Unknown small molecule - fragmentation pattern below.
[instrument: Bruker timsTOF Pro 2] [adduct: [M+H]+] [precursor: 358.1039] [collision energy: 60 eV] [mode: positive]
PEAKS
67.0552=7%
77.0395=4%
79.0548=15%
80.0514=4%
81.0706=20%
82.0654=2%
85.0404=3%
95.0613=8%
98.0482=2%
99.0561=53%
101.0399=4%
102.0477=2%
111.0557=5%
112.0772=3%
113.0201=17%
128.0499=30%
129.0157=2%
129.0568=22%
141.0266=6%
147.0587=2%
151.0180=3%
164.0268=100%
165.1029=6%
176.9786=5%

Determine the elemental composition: C15H17F2N3O3S
Equivalents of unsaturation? 8
Which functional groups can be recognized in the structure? sulfonamide, benzene ring, aryl fluoride
Compound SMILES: Cc1nnc(CC2CCC(NS(=O)(=O)c3cc(F)ccc3F)C2)o1
